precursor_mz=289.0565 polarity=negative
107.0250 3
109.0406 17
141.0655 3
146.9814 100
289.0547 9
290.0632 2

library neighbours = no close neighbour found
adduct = [M-H]-
formula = C12H13ClF2N2O2
smiles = COC1CNCC1NC(=O)c1cc(F)c(F)cc1Cl
name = 2-chloro-4,5-difluoro-N-(4-methoxypyrrolidin-3-yl)benzamide
instrument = Bruker timsTOF Pro 2
collision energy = stepped 20/40 eV
ccs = 159.4
